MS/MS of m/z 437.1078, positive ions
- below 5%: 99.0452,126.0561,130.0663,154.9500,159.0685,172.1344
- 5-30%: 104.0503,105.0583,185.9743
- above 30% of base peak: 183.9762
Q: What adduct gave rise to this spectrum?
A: [M+H]+
Q: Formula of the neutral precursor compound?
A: C20H25BrN2O4
Q: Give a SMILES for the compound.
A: N1(C(=O)C2CC(=O)N(c3cccc(Br)c3)C2)CCOCC2(CCOCC2)C1
Q: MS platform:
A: Bruker timsTOF Pro 2
Q: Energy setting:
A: 60 eV
Q: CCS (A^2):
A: 196.8
